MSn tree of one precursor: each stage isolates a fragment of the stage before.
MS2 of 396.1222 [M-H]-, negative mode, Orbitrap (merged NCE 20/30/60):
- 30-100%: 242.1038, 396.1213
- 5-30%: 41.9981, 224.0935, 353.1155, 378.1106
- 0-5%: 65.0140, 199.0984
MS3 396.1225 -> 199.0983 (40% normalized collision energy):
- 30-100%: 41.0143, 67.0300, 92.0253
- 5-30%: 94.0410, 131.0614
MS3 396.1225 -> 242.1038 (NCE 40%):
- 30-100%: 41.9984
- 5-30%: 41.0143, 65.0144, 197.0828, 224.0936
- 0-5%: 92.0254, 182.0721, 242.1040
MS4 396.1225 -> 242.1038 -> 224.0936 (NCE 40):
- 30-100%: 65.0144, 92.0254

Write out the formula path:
C20H19ClN5O2- -(C9H8ClNO2)-> C11H11N4-
C20H19ClN5O2- -(C8H7ClO)-> C12H12N5O- -(H2O)-> C12H10N5-
1. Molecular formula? C20H20ClN5O2
2. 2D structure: c1c(CCNc2ncc(C(N)=O)c(NCc3ccccc3)n2)ccc(O)c1Cl
